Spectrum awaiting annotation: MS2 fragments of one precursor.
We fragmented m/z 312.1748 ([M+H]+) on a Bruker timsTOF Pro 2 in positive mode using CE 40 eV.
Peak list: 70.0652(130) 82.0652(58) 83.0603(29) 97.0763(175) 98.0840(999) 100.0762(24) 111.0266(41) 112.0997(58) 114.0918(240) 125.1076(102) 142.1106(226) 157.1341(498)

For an [M+H]+ ion, the uncharged species has mass 312.1748 - 1.0073 = 311.1675 Da.
Mass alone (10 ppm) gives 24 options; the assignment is C15H25N3O2S, error +2.5 ppm, RDBE 5.
Peak-by-peak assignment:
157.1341 C8H17N2O+, loss of C7H9NOS
142.1106 C7H14N2O+, loss of C8H12NOS
125.1076 C7H13N2+, loss of C8H13NO2S
114.0918 C6H12NO+, loss of C9H14N2OS
98.0840 C5H10N2+, loss of C10H16NO2S
97.0763 C5H9N2+, loss of C10H17NO2S
70.0652 C4H8N+, loss of C11H18N2O2S
For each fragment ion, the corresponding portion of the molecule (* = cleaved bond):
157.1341 *CN1CCN(CCOC)CC1
142.1106 *N1CCN(CCOC)CC1
125.1076 *CCN1CCN(C*)CC1
Identified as COCCN1CCN(CC(=O)NCCc2ccsc2)CC1 (molecular formula C15H25N3O2S).
